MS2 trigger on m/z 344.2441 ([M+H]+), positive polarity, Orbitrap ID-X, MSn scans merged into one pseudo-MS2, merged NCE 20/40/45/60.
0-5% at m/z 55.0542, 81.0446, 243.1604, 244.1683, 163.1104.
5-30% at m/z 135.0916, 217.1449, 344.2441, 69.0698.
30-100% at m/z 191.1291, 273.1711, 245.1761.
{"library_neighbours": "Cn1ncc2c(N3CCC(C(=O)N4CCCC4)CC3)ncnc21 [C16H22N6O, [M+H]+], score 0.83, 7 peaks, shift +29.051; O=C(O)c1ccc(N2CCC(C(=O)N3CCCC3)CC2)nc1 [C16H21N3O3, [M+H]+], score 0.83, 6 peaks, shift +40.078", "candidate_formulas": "C19H37NS2 (+0.2 ppm), C19H29N5O (-1.1 ppm), C11H31ClFN9 (-2.0 ppm), C18H33NO5 (+2.8 ppm), C16H30FN5O2 (-4.5 ppm); 6 CHNOPSFCl formulas within 5 ppm", "formula": "C19H29N5O", "precursor_ion": "C19H30N5O+", "rdbe": "8", "smiles": "O=C(C1CCN(c2cc(N3CCCCC3)ncn2)CC1)N1CCCC1"}
